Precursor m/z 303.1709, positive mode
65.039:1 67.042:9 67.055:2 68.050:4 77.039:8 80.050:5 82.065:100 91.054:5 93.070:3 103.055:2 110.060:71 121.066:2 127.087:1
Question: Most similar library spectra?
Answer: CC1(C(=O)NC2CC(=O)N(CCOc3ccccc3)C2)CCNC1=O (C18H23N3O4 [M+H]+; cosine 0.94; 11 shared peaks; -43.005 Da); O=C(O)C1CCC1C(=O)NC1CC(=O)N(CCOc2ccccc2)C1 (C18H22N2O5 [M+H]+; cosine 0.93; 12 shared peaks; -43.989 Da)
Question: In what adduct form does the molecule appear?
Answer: [M+H]+
Question: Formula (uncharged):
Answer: C17H22N2O3
Question: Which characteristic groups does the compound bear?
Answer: amide, lactam, benzene ring
Question: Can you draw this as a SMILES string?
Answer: O=C(NC1CC(=O)N(CCOc2ccccc2)C1)C1CCC1
Question: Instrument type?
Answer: Bruker timsTOF Pro 2
Question: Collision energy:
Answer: 60 eV
Question: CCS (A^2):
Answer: 172.7
